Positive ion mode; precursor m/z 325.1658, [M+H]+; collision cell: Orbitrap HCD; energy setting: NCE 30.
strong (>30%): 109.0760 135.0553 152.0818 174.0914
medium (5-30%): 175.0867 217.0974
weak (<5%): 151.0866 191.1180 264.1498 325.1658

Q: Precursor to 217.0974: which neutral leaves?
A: C6H8N2
Q: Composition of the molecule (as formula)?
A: C18H20N4O2
Q: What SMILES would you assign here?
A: Cc1ccc(N2CC(NC(=O)Nc3cccc(C)n3)CC2=O)cc1
